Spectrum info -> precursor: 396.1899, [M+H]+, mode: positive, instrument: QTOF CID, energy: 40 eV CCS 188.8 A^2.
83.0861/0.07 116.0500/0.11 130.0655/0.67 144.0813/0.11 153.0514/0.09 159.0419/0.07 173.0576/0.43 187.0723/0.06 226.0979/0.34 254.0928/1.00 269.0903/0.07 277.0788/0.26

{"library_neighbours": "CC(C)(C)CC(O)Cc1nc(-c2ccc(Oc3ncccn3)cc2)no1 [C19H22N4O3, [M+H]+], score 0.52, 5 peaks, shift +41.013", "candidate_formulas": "C20H24F3N3O2 (+1.4 ppm), C25H27ClFN (+2.6 ppm), C16H31FN3O3PS (+4.7 ppm); 84 CHNOPSFCl formulas within 10 ppm", "formula": "C20H24F3N3O2", "groups": "amide, benzene ring, trifluoromethyl", "smiles": "CC(Cc1nc(CC(=O)NC2CCCCC2)no1)c1cccc(C(F)(F)F)c1"}
